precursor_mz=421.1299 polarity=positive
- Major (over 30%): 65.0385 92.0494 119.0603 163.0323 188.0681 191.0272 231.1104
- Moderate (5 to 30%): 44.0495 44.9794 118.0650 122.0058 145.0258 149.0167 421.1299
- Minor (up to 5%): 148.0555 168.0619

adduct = [M+H]+
candidate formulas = C20H19F3N4OS (-1.3 ppm), C15H28ClF2N2O3PS (+2.7 ppm), C16H22ClF5N2O3 (-3.1 ppm); 111 CHNOPSFCl formulas within 5 ppm
formula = C20H19F3N4OS
smiles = O=C(CSc1nc2ccccc2[nH]1)N1CCN(c2cccc(C(F)(F)F)c2)CC1
instrument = Orbitrap ID-X, MSn scans merged into one pseudo-MS2
collision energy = NCE 20/30/40/60 merged
